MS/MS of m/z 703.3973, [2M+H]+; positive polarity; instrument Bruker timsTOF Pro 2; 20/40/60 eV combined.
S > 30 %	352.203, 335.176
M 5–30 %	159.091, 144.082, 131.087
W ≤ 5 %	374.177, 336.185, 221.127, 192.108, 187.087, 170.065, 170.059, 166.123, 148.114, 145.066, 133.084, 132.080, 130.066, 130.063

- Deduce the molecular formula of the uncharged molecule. C21H25N3O2
- Assign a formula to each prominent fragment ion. 352.203 C21H26N3O2+; 335.176 C21H23N2O2+; 166.123 C10H16NO+; 144.082 C10H10N+; 131.087 C10H11+
- Degrees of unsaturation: 11
- Best-matching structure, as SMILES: NC(Cc1c[nH]c2ccccc12)C(=O)NCC(CCO)c1ccccc1
